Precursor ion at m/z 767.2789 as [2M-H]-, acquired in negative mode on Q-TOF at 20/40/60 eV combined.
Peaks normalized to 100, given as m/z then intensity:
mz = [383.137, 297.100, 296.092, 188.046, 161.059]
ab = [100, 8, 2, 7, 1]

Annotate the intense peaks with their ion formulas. 297.100 C15H13N4O3-, 188.046 C9H6N3O2-
What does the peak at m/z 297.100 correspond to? C15H13N4O3-
Give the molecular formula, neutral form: C19H20N4O5
Note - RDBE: 12
Groups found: carboxylic acid, amide, benzene ring, pyrazole, pyrimidine
Predicted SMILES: Cc1[nH]c2ccnn2c(=O)c1CC(=O)Nc1ccc(OCCCC(=O)O)cc1
Compound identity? 4-[4-(2-{5-methyl-7-oxo-4H,7H-pyrazolo[1,5-a]pyrimidin-6-yl}acetamido)phenoxy]butanoic acid
